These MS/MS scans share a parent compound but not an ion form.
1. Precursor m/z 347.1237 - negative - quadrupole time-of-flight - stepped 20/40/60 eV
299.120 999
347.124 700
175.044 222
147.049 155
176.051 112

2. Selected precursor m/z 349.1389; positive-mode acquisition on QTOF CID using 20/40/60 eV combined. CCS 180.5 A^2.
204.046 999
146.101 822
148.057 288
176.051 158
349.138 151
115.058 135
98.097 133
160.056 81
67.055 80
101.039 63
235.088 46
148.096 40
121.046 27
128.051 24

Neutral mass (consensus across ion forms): 348.1310 from 347.1237 as [M-H]-, 348.1316 from 349.1389 as [M+H]+
Which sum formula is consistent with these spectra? C18H21FN2O2S. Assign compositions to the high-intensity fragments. from the [M+H]+ precursor, 204.046 C11H7FNO2+; 176.051 C10H7FNO+; 148.057 C9H7FN+; 146.101 C7H16NS+; 115.058 C6H11S+. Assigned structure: CSC1CCCC1N(C)C(=O)c1c[nH]c2c(C)cc(F)cc2c1=O.
